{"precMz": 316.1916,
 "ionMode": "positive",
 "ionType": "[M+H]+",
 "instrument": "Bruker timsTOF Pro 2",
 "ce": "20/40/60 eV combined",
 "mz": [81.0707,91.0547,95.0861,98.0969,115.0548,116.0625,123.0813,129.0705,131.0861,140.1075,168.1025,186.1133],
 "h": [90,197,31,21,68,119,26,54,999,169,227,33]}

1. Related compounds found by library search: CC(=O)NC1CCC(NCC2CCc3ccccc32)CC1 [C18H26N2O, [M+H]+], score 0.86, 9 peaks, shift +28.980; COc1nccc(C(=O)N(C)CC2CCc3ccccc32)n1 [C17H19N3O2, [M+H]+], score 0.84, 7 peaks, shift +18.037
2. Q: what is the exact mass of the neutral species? 315.1834
3. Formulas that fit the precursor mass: C19H25NO3 (+2.8 ppm), C9H23F2N7O3 (+4.1 ppm), C17H22FN5 (-5.1 ppm); 17 CHNOPSFCl formulas within 10 ppm
4. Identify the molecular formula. C19H25NO3
5. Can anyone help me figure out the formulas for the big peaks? 168.1025 C9H14NO2+; 131.0861 C10H11+; 91.0547 C7H7+
6. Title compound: 4-{[(6-methyl-2,3-dihydro-1H-inden-1-yl)carbamoyl]methyl}cyclohexane-1-carboxylic acid
7. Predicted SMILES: C1(CC(=O)NC2CCc3ccc(C)cc32)CCC(C(=O)O)CC1
